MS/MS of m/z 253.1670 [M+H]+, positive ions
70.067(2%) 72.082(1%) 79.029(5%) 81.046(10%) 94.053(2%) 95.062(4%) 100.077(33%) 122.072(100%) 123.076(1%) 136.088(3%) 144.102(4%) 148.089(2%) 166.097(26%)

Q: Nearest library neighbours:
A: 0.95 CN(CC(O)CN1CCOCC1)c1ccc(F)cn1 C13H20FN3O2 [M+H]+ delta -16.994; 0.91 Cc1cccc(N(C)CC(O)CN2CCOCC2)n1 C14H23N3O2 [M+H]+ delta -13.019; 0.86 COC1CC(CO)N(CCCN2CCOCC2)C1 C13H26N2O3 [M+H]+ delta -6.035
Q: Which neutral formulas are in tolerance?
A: C10H25N2O3P (-2.2 ppm), C11H25ClN2O2 (-2.9 ppm), C12H20N4O2 (+4.4 ppm), C9H24N4O2S (-9.0 ppm), C11H24O6 (+9.7 ppm); 7 CHNOPSFCl formulas within 10 ppm
Q: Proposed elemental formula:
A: C12H20N4O2
Q: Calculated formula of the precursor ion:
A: C12H21N4O2+
Q: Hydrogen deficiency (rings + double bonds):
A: 5
Q: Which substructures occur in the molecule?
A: alcohol; tertiary amine; morpholine
Q: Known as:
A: 1-[methyl(pyrazin-2-yl)amino]-3-(morpholin-4-yl)propan-2-ol
Q: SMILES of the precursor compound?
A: CN(CC(O)CN1CCOCC1)c1cnccn1
Q: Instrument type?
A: Bruker timsTOF Pro 2
Q: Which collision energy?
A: 40 eV
